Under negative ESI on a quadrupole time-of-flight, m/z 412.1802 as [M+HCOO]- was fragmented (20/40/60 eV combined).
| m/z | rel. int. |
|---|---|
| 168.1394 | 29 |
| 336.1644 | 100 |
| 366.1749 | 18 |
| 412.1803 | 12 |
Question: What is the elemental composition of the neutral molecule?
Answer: C19H29NO4S
Question: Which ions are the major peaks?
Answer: 366.1749 C19H28NO4S-; 336.1644 C18H26NO3S-; 168.1394 C10H18NO-
Question: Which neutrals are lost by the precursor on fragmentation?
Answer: CH2O2 (formic acid from the adduct) to 366.1749
Question: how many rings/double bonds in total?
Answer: 6
Question: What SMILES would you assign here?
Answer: CC(CC(=O)NCc1ccc(S(=O)(=O)CCO)cc1)C1CCCCC1
